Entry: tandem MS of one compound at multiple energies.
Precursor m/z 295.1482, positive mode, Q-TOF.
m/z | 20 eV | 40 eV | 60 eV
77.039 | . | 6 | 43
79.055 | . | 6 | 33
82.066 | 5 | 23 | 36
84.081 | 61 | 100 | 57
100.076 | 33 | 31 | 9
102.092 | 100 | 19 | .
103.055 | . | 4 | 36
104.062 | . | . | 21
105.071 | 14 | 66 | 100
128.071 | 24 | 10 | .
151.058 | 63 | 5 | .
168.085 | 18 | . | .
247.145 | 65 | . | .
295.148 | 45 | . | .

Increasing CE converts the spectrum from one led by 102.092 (C5H12NO+) to one led by 105.071 (C8H9+).
1. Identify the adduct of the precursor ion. [M+H]+
2. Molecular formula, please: C15H22N2O2S
3. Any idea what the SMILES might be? S(C)Cc1cccc(CNC(=O)N2CCCC(O)C2)c1
